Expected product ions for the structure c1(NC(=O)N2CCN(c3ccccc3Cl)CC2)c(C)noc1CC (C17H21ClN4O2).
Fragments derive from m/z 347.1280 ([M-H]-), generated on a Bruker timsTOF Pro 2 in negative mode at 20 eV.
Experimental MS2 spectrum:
Peak  Mass  RelativeIntensity %
1  82.0302  3
2  84.0456  3
3  112.0399  14
4  126.0109  4
5  152.0587  32
6  195.0698  100
7  248.0599  4
8  250.0750  7
9  277.0629  3
10  278.1078  3
11  291.1011  4
12  306.1018  28
13  347.1286  44
CCS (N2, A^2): 187.9
